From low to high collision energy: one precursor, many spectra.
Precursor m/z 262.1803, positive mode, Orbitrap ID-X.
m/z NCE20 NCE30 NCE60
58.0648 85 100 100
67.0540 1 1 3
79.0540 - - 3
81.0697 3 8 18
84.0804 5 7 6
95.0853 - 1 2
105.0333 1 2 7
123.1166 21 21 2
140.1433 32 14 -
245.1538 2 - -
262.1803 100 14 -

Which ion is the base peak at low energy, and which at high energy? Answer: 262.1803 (C16H24NO2+) and 58.0648 (C3H8N+), respectively.
ADDUCT	[M+H]+
FORMULA	C16H23NO2
SMILES	CC1(C)CC(OC(=O)c2ccccc2)CC(C)(C)N1
